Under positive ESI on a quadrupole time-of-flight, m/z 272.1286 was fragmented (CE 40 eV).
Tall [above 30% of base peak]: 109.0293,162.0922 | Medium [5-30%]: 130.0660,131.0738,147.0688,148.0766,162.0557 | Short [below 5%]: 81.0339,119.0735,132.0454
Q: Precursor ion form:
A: [M+H]+
Q: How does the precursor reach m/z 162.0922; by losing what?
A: C6H6O2
Q: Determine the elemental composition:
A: C16H17NO3
Q: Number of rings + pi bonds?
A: 9
Q: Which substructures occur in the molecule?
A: amide; methoxy; benzene ring; furan
Q: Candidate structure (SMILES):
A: COc1ccc2c(c1)CCCN2C(=O)c1occc1C
